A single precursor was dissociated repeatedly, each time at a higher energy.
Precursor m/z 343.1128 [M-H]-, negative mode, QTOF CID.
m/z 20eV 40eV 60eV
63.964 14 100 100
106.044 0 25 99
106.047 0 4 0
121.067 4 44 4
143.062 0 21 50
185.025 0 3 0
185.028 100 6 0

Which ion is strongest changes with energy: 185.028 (C8H9O3S-) at the low end, 63.964 (O2S-) at the high end.
- Which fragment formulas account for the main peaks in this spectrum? 185.028 C8H9O3S-; 143.062 C9H7N2-; 121.067 C8H9O-; 106.044 C7H6O-; 63.964 O2S-
- Formula: C18H20N2O3S
- Which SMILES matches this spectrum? CCN(c1ccc2[nH]ccc2c1)S(=O)(=O)Cc1cccc(OC)c1
